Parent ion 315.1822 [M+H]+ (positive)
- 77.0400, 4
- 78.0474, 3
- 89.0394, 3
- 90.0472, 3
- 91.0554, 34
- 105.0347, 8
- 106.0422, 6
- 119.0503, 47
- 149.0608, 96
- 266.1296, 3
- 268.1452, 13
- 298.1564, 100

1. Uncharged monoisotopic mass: 314.1743
2. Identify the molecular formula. C17H22N4O2
3. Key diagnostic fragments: 105.0347 = benzoyl, 91.0554 = benzyl/tropylium, 77.0400 = phenyl
4. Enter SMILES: N1(C(=O)c2cc(CN)ccc2OC)CCc2c(ncn2CC)C1
5. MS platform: Bruker timsTOF Pro 2
6. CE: 20/40/60 eV combined
7. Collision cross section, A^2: 176.3
